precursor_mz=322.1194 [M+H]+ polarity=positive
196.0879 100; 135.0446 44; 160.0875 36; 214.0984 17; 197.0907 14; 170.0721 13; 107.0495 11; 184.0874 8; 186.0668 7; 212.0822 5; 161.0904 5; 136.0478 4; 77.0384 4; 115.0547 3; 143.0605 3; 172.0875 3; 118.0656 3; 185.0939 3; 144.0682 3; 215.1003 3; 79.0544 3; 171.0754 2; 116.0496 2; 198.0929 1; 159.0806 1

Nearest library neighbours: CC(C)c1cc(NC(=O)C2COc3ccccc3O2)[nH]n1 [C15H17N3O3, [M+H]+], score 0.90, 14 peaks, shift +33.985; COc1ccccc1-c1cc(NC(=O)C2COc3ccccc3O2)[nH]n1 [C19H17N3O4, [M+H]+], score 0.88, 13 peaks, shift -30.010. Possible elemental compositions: C13H18F3N3OS (-0.4 ppm), C15H16FN3O4 (-1.1 ppm), C18H15N3O3 (+2.4 ppm), C10H20ClN7OS (-5.4 ppm); 52 CHNOPSFCl formulas within 10 ppm. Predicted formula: C18H15N3O3. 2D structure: O=C(Nc1cc(-c2ccccc2)n[nH]1)C1COc2ccccc2O1. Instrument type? Bruker timsTOF Pro 2. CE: 40 eV. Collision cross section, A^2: 179.3.
